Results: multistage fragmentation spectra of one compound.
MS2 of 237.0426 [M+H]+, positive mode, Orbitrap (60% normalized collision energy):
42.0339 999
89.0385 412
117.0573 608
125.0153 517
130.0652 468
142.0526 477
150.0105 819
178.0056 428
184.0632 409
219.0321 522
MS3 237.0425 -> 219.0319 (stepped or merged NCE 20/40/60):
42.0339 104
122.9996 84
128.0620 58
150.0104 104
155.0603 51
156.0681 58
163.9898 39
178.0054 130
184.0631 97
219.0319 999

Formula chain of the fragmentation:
C11H10ClN2O2+ -(H2O)-> C11H8ClN2O+
Question: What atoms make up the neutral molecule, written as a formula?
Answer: C11H9ClN2O2
Question: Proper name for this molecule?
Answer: 3-(2-chlorophenyl)-1-methyl-1H-pyrazole-4-carboxylic acid
Question: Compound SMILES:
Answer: Cn1cc(C(=O)O)c(-c2ccccc2Cl)n1
